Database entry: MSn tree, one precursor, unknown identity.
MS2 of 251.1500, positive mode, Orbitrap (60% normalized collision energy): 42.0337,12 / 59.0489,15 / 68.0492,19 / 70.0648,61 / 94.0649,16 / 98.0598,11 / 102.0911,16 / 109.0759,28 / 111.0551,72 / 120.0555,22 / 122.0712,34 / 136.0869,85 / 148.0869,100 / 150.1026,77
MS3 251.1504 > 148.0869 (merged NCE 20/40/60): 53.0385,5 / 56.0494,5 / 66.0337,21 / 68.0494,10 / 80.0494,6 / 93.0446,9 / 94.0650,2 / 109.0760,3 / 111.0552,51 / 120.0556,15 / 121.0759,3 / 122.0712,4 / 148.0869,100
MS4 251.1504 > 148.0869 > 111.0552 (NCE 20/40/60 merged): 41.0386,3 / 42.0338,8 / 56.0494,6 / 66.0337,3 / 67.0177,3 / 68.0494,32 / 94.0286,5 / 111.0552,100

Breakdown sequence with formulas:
C12H19N4O2+ -(C4H9NO2)-> C8H10N3+
PRECURSOR_TYPE: [M+H]+. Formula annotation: C12H18N4O2. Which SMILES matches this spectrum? COCCN1CCN(c2nccc(C)n2)CC1=O. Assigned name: 1-(2-methoxyethyl)-4-(4-methylpyrimidin-2-yl)piperazin-2-one.
